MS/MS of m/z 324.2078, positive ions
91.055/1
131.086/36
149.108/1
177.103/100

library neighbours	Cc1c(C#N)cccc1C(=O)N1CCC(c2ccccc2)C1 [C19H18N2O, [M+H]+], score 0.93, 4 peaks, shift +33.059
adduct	[M+H]+
formula	C20H25N3O
groups	secondary amine, benzene ring, pyridine, morpholine
smiles	c1ccc(C(NCc2cccnc2N2CCOCC2)C2CC2)cc1
name	[cyclopropyl(phenyl)methyl]({[2-(morpholin-4-yl)pyridin-3-yl]methyl})amine
instrument	Bruker timsTOF Pro 2
collision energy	20 eV
ccs	175.3
